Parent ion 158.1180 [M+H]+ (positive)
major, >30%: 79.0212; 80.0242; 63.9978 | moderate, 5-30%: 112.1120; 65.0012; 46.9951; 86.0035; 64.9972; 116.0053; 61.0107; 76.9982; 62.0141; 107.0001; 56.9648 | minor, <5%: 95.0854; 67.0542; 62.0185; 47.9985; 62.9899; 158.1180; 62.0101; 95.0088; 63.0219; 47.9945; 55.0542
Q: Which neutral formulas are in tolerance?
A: C8H15NO2 (+2.8 ppm)
Q: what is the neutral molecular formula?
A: C8H15NO2
Q: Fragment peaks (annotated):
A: 112.1120 C7H14N+, 95.0854 C7H11+, 67.0542 C5H7+
Q: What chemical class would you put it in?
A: Organic acids and derivatives / Carboxylic acids and derivatives
Q: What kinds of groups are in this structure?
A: carboxylic acid, primary amine
Q: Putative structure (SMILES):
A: C1(C)CCC(N)(C(=O)O)CC1
Q: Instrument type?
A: Orbitrap ID-X, MSn scans merged into one pseudo-MS2
Q: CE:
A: stepped or merged NCE 15/20/40/60
